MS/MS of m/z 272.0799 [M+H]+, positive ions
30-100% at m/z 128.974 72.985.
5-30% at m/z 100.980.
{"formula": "C11H14ClN3O3", "smiles": "NC(=O)N1CCCN(C(=O)c2ccc(Cl)o2)CC1", "name": "4-(5-chlorofuran-2-carbonyl)-1,4-diazepane-1-carboxamide", "instrument": "Bruker timsTOF Pro 2", "collision_energy": "60 eV", "ccs": "155.2"}
